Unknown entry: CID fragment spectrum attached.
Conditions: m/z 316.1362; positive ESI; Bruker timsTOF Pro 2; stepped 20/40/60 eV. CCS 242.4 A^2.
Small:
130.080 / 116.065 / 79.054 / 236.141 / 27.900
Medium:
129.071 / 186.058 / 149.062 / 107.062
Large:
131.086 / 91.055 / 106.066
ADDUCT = [M+H]+
FORMULA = C18H21NO2S
SMILES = CS(=O)(=O)Cc1ccccc1NCC1CC1c1ccccc1
